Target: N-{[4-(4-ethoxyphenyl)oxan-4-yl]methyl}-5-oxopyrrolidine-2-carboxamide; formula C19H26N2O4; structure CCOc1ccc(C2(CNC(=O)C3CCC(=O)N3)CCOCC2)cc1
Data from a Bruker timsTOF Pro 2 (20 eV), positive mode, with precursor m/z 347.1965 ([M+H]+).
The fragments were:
84.0459 <9> = C4H6NO+, 97.0653 <18> = C6H9O+, 114.0925 <6> = C6H12NO+, 129.0667 <30> = C5H9N2O2+, 173.0971 <30> = C12H13O+, 175.1118 <9> = C12H15O+, 195.1136 <29> = C10H15N2O2+, 201.1284 <33> = C14H17O+, 207.1141 <4> = C11H15N2O2+, 219.1390 <36> = C14H19O2+, 225.1241 <98> = C11H17N2O3+, 347.1971 <100> = C19H27N2O4+
